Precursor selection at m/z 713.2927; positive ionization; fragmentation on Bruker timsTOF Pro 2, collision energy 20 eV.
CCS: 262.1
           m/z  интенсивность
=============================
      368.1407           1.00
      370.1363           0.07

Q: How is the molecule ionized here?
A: [2M+Na]+
Q: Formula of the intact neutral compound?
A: C18H23N3O2S
Q: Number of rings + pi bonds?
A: 9
